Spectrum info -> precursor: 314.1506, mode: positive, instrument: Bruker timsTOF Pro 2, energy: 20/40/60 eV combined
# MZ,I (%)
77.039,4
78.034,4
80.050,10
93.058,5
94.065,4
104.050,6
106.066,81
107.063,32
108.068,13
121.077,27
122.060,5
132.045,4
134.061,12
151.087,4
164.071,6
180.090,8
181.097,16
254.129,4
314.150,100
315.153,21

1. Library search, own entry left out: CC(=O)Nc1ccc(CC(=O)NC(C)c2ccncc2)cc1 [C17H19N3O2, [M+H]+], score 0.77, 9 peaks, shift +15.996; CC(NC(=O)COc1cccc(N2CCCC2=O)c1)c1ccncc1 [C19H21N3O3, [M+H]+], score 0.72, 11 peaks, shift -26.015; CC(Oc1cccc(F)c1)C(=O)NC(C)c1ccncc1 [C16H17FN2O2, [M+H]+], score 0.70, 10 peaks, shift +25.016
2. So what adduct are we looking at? [M+H]+
3. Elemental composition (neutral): C17H19N3O3
4. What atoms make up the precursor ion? C17H20N3O3+
5. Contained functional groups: ester; amide; methoxy; pyridine
6. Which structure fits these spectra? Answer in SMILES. COC(=O)CC(NC(=O)CCc1ccncc1)c1ccncc1
